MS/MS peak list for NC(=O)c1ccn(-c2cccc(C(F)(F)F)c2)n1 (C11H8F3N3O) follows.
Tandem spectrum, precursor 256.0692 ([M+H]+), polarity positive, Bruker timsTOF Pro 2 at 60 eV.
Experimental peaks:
mz,intensity,formula
75.023,15,C6H3+
95.030,48,
114.034,37,
115.042,84,
124.018,43,C9H2N+
125.021,26,
134.041,41,
142.053,78,C9H6N2+
144.025,51,
145.027,100,C7H4F3+
164.031,44,
191.041,63,
Ion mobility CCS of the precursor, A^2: 155.1
